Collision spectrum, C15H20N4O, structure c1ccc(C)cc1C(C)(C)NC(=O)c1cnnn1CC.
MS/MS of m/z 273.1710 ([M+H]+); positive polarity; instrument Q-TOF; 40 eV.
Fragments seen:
{"peaks": [[68.0137,100],[105.0703,81],[133.1017,41,"C10H13+"],[141.0779,41,"C5H9N4O+"],[85.0401,34],[113.0463,32,"C3H5N4O+"],[96.0196,27,"C3H2N3O+"],[70.0406,10,"C2H4N3+"]]}
Collision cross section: 171.3
